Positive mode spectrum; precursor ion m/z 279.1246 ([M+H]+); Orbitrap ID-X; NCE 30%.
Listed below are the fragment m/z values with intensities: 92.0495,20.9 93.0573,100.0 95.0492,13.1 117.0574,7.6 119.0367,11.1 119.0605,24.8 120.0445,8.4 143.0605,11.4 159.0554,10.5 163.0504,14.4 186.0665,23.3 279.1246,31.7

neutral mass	278.1168
precursor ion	C16H15N4O+
fragments	186.0665 C10H8N3O+; 143.0605 C9H7N2+; 119.0605 C7H7N2+; 93.0573 C6H7N+; 92.0495 C6H6N+
formula	C16H14N4O
rdbe	12
class	Amino acids, peptides, and analogues
groups	lactam, benzene ring
smiles	CC1=NN(c2ccccc2)C(=O)C1N=Nc1ccccc1
